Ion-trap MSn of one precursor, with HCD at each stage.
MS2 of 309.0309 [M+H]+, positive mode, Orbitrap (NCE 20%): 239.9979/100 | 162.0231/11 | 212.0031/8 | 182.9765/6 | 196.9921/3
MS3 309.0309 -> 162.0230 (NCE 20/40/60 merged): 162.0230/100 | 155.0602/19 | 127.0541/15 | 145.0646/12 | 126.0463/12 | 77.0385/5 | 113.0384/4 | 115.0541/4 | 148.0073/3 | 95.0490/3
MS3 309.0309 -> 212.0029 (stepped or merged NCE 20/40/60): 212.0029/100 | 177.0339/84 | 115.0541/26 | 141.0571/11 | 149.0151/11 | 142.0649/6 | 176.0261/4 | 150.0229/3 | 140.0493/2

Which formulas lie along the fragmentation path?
C13H11Cl2N4O+ -(C3H4ClN4O)-> C10H7Cl+
C13H11Cl2N4O+ -(C3H3N3O)-> C10H8Cl2N+
Chemical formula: C13H10Cl2N4O. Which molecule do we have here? N-{[5-(2,5-dichlorophenyl)-2-furyl]methyl}-4H-1,2,4-triazol-4-amine. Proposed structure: Clc1ccc(Cl)c(-c2ccc(CNn3cnnc3)o2)c1.
